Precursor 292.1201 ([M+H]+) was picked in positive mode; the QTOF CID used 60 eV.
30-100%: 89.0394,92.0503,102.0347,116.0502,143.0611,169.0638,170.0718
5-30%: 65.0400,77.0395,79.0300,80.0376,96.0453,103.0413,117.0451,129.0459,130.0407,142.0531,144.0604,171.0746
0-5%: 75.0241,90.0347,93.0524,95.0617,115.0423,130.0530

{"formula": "C16H13N5O", "smiles": "c1nccnc1Nc1cccc(C(=O)Nc2ccncc2)c1", "name": "3-[(pyrazin-2-yl)amino]-N-(pyridin-4-yl)benzamide"}
